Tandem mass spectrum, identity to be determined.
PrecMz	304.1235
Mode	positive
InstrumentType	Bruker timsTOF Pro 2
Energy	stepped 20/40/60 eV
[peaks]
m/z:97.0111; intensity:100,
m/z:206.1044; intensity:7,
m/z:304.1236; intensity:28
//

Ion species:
[M+H]+
Assigned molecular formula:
C14H17N5OS
Best-matching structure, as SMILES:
C1CN(Cc2ccsc2)CCN1C(=O)c1nccnc1N
Identify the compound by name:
3-{4-[(thiophen-3-yl)methyl]piperazine-1-carbonyl}pyrazin-2-amine
